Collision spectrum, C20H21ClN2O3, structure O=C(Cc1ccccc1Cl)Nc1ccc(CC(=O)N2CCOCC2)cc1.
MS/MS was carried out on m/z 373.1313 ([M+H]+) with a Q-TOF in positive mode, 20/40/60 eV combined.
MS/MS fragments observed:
large, >30% at m/z 373.1317 / 106.0659 / 88.0760.
medium, 5-30% at m/z 258.0679 / 125.0161.
small, <5% at m/z 286.0625 / 77.0389 / 70.0657.
Ion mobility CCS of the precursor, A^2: 198.3
